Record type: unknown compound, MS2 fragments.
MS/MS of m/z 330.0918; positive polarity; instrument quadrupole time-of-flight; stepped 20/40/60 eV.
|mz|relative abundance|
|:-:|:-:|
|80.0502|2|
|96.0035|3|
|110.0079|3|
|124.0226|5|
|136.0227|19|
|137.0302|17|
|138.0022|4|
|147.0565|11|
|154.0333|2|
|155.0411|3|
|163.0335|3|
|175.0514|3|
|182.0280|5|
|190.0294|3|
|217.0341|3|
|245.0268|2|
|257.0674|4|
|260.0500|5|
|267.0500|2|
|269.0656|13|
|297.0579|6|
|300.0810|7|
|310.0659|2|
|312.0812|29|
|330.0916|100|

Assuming [M+H]+, what neutral mass results? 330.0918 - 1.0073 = 329.0845 Da.
71 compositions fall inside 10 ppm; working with C16H15N3O3S (+3.4 ppm; RDBE 11).
Breaking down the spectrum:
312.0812 C16H14N3O2S+, loss of water (H2O)
300.0810 C15H14N3O2S+, loss of formaldehyde (CH2O)
297.0579 C15H11N3O2S+, loss of CH5O
260.0500 C12H10N3O2S+, loss of C4H6O
147.0565 C8H7N2O+, loss of C8H9NO2S
137.0302 C7H7NS+, loss of C9H9N2O3
136.0227 C7H6NS+, loss of C9H10N2O3
Annotation: COc1ccc(-c2noc(-c3cnc(C4CCCO4)s3)n2)cc1, C16H15N3O3S
